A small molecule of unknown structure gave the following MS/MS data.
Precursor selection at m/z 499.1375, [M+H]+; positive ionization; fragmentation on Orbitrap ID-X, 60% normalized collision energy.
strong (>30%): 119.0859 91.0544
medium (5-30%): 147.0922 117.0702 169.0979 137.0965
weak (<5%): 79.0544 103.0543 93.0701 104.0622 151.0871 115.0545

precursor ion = C25H27N2O5S2+
formula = C25H26N2O5S2
rdbe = 14
smiles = Cc1cc(C)c(S(=O)(=O)n2c(=O)n(S(=O)(=O)c3cc(C)c(C)cc3C)c3ccccc32)cc1C
